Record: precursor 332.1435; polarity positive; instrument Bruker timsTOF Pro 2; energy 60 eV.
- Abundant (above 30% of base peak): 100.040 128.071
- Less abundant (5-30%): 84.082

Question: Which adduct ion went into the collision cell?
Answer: [M+H]+
Question: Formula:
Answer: C17H21N3O2S
Question: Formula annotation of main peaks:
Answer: 128.071 C6H10NO2+, 100.040 C4H6NO2+, 84.082 C5H10N+
Question: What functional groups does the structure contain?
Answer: tertiary amine; carbamate; benzene ring; pyrrolidine; thiazole
Question: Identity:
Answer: 3-{3-[2-(1,3-benzothiazol-2-yl)pyrrolidin-1-yl]propyl}-1,3-oxazolidin-2-one
Question: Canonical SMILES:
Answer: O=C1OCCN1CCCN1CCCC1c1nc2ccccc2s1
